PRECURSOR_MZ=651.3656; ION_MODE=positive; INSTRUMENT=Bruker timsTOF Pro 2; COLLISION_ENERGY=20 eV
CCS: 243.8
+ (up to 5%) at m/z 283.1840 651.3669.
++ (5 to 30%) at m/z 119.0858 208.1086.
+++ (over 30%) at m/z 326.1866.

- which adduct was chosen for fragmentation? [2M+H]+
- Monoisotopic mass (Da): 325.1790
- Formula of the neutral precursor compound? C19H23N3O2
- SMILES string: CCc1ccc(CNC(=O)NCc2cccc(C(=O)NC)c2)cc1
